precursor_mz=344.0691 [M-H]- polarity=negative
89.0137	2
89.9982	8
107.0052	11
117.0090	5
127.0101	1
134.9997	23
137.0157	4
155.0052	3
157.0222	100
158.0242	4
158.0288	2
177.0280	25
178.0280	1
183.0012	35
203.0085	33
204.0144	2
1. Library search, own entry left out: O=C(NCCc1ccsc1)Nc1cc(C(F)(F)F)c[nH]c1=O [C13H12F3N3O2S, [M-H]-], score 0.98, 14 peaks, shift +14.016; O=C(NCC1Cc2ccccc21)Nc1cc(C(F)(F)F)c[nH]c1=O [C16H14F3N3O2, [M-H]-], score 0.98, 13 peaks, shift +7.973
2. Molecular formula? C14H14F3N3O2S
3. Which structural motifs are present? urea; pyridine; thiophene; trifluoromethyl
4. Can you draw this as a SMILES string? CC(Cc1ccsc1)NC(=O)Nc1cc(C(F)(F)F)c[nH]c1=O
5. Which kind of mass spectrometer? Bruker timsTOF Pro 2
6. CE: 60 eV
7. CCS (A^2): 173.8
